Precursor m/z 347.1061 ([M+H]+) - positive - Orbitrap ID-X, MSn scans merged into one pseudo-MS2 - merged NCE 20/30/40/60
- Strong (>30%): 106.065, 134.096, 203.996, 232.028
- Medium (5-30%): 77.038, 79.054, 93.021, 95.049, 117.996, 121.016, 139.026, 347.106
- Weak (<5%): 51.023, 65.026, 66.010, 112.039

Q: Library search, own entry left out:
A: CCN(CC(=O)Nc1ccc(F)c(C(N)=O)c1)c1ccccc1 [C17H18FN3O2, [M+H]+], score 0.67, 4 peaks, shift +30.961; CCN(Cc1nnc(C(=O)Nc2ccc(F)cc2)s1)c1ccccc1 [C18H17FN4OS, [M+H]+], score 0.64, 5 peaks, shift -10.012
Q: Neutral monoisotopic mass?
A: 346.0987
Q: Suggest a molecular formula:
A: C17H18N2O4S
Q: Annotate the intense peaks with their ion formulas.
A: 134.096 C9H12N+, 121.016 C6H3NO2+, 106.065 C7H8N+
Q: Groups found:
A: amide; sulfone; benzene ring; pyridine
Q: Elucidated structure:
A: CCS(=O)(=O)c1c[nH]c(=O)c(C(=O)N2CCCc3ccccc32)c1
